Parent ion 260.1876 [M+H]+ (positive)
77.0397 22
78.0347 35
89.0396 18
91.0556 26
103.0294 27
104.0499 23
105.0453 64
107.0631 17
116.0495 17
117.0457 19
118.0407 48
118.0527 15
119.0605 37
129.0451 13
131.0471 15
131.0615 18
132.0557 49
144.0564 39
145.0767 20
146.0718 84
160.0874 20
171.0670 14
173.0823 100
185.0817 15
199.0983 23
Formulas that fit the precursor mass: C11H22FN5O (-2.0 ppm), C14H21N5 (+2.4 ppm), C13H26ClN3 (-4.6 ppm), C13H25NO4 (+7.6 ppm)
Give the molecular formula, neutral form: C14H21N5
Label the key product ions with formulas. 199.0983 C11H11N4+; 173.0823 C9H9N4+; 160.0874 C9H10N3+; 146.0718 C8H8N3+; 145.0767 C9H9N2+; 144.0564 C8H6N3+; 132.0557 C7H6N3+; 117.0457 C7H5N2+
Best-matching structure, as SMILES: CCc1nnc(N2CC(N(C)C)C2)c(C#N)c1CC
Which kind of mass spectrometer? Bruker timsTOF Pro 2
CE: 60 eV
CCS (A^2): 165.4
